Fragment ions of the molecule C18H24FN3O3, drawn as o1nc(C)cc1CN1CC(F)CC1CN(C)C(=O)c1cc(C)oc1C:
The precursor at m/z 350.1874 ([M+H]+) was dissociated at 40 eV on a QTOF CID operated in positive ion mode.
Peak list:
0-5%: m/z 81.0334 [C5H5O+],114.0713 [C6H9FN+]
5-30%: m/z 96.0446 [C5H6NO+],197.1089 [C10H14FN2O+]
30-100%: m/z 123.0444 [C7H7O2+]
Ion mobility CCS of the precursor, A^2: 180.4
